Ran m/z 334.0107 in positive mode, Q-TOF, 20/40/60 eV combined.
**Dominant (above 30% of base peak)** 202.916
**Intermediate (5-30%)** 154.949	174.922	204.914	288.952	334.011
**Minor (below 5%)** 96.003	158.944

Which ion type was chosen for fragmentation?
[M+H]+
Looking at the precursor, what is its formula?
C12H17BrNO3S+
Major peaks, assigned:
288.952 C10H10BrO3S+, 202.916 C6H4BrOS+, 174.922 C5H4BrS+
Propose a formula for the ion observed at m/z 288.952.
C10H10BrO3S+
Empirical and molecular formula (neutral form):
C12H16BrNO3S
Rings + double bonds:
5
Contained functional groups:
amide, benzene ring, aryl bromide
Identify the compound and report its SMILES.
CC(CS(=O)(=O)c1ccc(Br)cc1)C(=O)N(C)C
Name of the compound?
3-(4-bromobenzenesulfonyl)-N,N,2-trimethylpropanamide
